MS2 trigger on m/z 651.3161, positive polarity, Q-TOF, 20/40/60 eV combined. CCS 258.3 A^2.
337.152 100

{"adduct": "[2M+Na]+", "formula": "C18H22N2O3", "precursor_ion": "C36H44N4NaO6+"}
